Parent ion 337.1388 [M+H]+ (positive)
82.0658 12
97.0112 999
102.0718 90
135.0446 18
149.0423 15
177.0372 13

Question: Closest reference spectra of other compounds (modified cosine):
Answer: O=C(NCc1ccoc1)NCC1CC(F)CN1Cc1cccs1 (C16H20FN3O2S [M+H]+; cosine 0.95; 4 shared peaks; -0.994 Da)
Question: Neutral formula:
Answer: C17H21FN2O2S
Question: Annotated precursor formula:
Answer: C17H22FN2O2S+
Question: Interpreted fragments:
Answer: 102.0718 C5H9FN+, 97.0112 C5H5S+
Question: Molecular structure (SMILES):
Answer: O=C(CCc1ccoc1)NCC1CC(F)CN1Cc1cccs1
Question: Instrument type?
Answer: Bruker timsTOF Pro 2
Question: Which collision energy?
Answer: 40 eV
Question: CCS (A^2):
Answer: 174.1
